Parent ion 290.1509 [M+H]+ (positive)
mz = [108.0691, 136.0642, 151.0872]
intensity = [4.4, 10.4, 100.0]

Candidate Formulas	C13H24NO4P (-2.3 ppm), C15H19N3O3 (+3.4 ppm), C12H23N3O3S (-8.3 ppm); 21 CHNOPSFCl formulas within 10 ppm
Formula	C15H19N3O3
Smiles	C(C)(C)c1cc(C(=O)Nc2cc(OC)ccc2O)nn1C
Name	N-(2-hydroxy-5-methoxyphenyl)-1-methyl-5-(propan-2-yl)-1H-pyrazole-3-carboxamide
Instrument	Bruker timsTOF Pro 2
Collision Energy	40 eV
Ccs	171.2
